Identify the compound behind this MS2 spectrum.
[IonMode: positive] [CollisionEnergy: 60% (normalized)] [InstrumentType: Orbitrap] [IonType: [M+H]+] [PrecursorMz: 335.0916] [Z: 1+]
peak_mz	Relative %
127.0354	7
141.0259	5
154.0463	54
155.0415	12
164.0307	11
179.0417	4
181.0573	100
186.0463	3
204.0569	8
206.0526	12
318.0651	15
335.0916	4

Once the [M+H]+ adduct is accounted for, M = 335.0916 - 1.0073 = 334.0843 Da.
Of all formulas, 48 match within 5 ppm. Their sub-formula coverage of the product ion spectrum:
C16H10F4N4 +0.5 ppm, 97%
C11H16F2N6S2 -0.8 ppm, 90%
C10H12F2N6O5 +1.8 ppm, 90%
C11H8F2N10O -2.2 ppm, 94%
C13H11F5N4O -2.9 ppm, 92%
Consensus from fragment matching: C16H10F4N4 (+0.5 ppm error, RDBE 12).
Fragment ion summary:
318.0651 C16H8F4N3+, loss of ammonia (H3N)
206.0526 C10H6F2N3+, loss of C6H5F2N
186.0463 C10H5FN3+, loss of C6H6F3N
Annotation: Fc1cc(F)cc(Nc2ccnc(Nc3cc(F)cc(F)c3)n2)c1, C16H10F4N4
